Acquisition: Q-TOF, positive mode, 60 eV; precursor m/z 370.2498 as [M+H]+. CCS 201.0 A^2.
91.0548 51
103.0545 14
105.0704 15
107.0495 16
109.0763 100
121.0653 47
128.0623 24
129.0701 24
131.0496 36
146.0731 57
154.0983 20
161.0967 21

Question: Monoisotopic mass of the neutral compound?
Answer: 369.2416
Question: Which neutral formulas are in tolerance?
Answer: C22H31N3O2 (+2.4 ppm), C19H35ClF3N (+4.1 ppm), C19H32F5N (-8.0 ppm); 32 CHNOPSFCl formulas within 10 ppm
Question: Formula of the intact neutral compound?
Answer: C22H31N3O2
Question: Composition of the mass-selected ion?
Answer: C22H32N3O2+
Question: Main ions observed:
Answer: 146.0731 C8H8N3+; 109.0763 C6H9N2+; 91.0548 C7H7+
Question: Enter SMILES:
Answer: COc1ccc(C(NC(=O)Cc2c(C)nn(CC(C)C)c2C)C2CC2)cc1
